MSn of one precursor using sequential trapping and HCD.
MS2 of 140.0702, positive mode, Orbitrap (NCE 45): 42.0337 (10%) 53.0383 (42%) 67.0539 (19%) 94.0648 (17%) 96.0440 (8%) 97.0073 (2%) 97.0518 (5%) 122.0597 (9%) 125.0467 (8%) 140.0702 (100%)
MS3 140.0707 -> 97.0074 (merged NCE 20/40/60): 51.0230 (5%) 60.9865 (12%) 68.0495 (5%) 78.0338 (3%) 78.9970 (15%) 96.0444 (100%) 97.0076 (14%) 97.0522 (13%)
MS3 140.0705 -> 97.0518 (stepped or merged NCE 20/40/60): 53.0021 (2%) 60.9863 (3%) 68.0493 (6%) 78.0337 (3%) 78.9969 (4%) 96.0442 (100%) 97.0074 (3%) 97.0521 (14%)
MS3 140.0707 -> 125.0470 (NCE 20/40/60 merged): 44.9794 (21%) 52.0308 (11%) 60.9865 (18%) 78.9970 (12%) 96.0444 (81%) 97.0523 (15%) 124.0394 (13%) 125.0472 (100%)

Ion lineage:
C7H10NO2+ -(C2H3O)-> C5H7NO+
C7H10NO2+ -(CH3)-> C6H7NO2+
ADDUCT	[M+H]+
FORMULA	C7H9NO2
CLASS	Organoheterocyclic compounds > Pyridines and derivatives > Methylpyridines
SMILES	Cc1c(O)c(=O)ccn1C
NAME	deferiprone
